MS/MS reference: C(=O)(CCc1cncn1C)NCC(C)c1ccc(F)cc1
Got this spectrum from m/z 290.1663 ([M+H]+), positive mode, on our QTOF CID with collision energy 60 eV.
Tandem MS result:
68.050 0.03 C4H6N+, 81.046 0.02, 95.061 0.27 C5H7N2+, 109.045 0.13 C7H6F+,
109.077 1.00 C6H9N2+
